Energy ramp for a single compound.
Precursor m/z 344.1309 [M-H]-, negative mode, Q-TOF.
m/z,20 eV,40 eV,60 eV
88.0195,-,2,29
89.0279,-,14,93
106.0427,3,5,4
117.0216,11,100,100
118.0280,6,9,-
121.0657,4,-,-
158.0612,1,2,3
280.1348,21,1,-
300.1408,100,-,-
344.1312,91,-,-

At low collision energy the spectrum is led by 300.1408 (C18H19FNO2-); at high energy, 117.0216 (C7H3NO-) takes over.
Peak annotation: 300.1408 C18H19FNO2-, 280.1348 C18H18NO2-, 117.0216 C7H3NO-. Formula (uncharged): C19H20FNO4. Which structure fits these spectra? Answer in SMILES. COc1ccccc1CC(C)(C)NC(=O)c1ccc(C(=O)O)cc1F.
